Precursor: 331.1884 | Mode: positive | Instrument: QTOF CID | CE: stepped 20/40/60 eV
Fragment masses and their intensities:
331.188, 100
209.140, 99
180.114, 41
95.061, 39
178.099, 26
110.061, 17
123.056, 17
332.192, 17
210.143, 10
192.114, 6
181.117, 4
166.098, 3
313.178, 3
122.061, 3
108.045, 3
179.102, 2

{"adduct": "[M+H]+", "formula": "C16H22N6O2", "groups": "amide; phenol; aniline nitrogen; pyrrolidine; pyrazole; pyrimidine", "smiles": "CN(C)c1nc(O)cc(C2CCN(C(=O)Cc3ccn(C)n3)C2)n1"}
